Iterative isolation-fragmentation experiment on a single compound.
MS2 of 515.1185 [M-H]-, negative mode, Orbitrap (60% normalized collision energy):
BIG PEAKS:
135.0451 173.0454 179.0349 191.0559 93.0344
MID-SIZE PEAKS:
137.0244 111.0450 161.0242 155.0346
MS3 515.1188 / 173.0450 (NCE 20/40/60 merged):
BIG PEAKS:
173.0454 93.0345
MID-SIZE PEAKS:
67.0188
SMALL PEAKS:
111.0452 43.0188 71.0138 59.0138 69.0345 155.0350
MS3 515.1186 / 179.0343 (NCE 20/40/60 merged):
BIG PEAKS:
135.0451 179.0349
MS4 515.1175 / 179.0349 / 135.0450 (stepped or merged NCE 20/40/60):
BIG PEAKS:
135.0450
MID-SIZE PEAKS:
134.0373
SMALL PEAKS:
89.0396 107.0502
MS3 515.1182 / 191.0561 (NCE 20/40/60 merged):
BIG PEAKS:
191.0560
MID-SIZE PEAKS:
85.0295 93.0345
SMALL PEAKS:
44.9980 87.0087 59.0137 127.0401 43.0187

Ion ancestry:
C25H23O12-, minus C18H14O7 gives C7H9O5-
C25H23O12-, minus C16H16O8 gives C9H7O4-, minus CO2 gives C8H7O2-
C25H23O12-, minus C18H12O6 gives C7H11O6-
1. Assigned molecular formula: C25H24O12
2. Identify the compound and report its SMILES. O=C(C=Cc1ccc(O)c(O)c1)OC1CC(O)(C(=O)O)CC(O)C1OC(=O)C=Cc1ccc(O)c(O)c1
